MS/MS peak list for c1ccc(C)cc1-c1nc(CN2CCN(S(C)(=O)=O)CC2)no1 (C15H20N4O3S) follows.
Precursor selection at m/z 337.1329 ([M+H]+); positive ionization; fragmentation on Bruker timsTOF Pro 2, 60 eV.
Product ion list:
<peaks>
97.0766  100 C5H9N2+
177.0701  63
83.0608  41 C4H7N2+
91.0549  20 C7H7+
70.0654  10 C4H8N+
82.0531  8 C4H6N2+
119.0497  8
68.0500  6 C4H6N+
96.0685  5 C5H8N2+
99.0921  3 C5H11N2+
118.0655  2
80.0497  2 C5H6N+
81.0455  2 C4H5N2+
</peaks>
Ion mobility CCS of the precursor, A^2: 183.6
